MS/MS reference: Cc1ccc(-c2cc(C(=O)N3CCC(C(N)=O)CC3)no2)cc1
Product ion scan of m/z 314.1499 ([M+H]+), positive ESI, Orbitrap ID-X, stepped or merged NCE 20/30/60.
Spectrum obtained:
mz,intensity,formula
67.0539,23,C5H7+
82.0648,8,C5H8N+
84.0805,7,C5H10N+
105.0696,14,
110.0598,29,C6H8NO+
112.0754,19,C6H10NO+
119.0489,78,
127.0863,5,C6H11N2O+
130.0648,11,C9H8N+
142.0650,5,C10H8N+
144.0806,30,C10H10N+
155.0811,5,C7H11N2O2+
173.0919,5,
203.0815,5,C11H11N2O2+
204.0655,34,
215.0817,37,C12H11N2O2+
241.1338,6,C15H17N2O+
269.1286,100,C16H17N2O2+
297.1236,50,C17H17N2O3+
314.1500,16,C17H20N3O3+
